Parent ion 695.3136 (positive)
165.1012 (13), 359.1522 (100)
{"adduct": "[2M+Na]+", "formula": "C16H24N4O2S", "smiles": "C1CC1c1nc(C(C)NC(=O)N2CCCC(CC(N)=O)C2)cs1", "instrument": "Bruker timsTOF Pro 2", "collision_energy": "60 eV", "ccs": "257.4"}
